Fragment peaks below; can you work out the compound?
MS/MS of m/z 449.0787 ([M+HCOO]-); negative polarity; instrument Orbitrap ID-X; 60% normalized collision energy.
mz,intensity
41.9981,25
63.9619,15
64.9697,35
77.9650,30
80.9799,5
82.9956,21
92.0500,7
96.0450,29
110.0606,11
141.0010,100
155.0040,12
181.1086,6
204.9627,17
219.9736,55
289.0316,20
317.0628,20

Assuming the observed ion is [M+HCOO]-, M is 449.0787 - 44.9982 = 404.0805 Da.
116 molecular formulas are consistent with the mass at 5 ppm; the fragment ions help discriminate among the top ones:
C13H23F2N2O4PS2 0.0 ppm, 100%
C14H23ClF2N2O3S2 -0.4 ppm, 100%
C11H17F4N6O2PS -0.6 ppm, 100%
C14H17FN4O7S +0.7 ppm, 100%
C14H20N4O6S2 -4.8 ppm, 100%
Coverage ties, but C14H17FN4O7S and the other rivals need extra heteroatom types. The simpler C14H20N4O6S2 is right (-4.8 ppm; RDBE 7).
Explaining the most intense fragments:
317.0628 C12H17N2O4S2-, loss of C3H4N2O4
289.0316 C10H13N2O4S2-, loss of C5H8N2O4
219.9736 C6H6NO4S2-, loss of C9H15N3O4
141.0010 C6H5O2S-, loss of C9H16N4O6S
96.0450 C5H6NO-, loss of C10H15N3O7S2
82.9956 C4H3S-, loss of C11H18N4O8S
77.9650 NO2S-, loss of C15H21N3O6S
64.9697 HO2S-, loss of C15H20N4O6S
41.9981 CNO-, loss of C14H21N3O7S2; cyanate
Fragments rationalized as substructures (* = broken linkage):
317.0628 *C(C)N1CCN(S(=O)(=O)c2cc(C(=O)OC)cs2)CC1
289.0316 *N1CCN(S(=O)(=O)c2cc(C(=O)OC)cs2)CC1
219.9736 *N(*)S(=O)(=O)c1cc(C(=O)OC)cs1
141.0010 *c1cc(C(=O)OC)cs1
So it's COC(=O)c1csc(S(=O)(=O)N2CCN(C(C)C(=O)NC(N)=O)CC2)c1, which fits C14H20N4O6S2.
